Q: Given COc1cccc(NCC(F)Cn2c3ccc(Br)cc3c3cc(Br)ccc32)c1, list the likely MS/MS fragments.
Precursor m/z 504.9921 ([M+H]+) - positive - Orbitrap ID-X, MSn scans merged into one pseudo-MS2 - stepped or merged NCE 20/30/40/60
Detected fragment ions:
92.0255 / 3
108.0567 / 4
118.0650 / 5
130.0649 / 4
136.0754 / 27
139.0541 / 8
140.0493 / 3
146.0598 / 4
147.0676 / 4
162.0911 / 20
166.0650 / 15
182.0974 / 8
204.0807 / 100
205.0884 / 14
244.9835 / 15
256.9835 / 8
281.9921 / 4
284.0069 / 32
303.0059 / 7
335.9018 / 5
